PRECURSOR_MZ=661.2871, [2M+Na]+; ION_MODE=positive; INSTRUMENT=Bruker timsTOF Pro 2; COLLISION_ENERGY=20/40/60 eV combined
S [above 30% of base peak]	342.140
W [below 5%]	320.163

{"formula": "C17H19F2N3O"}
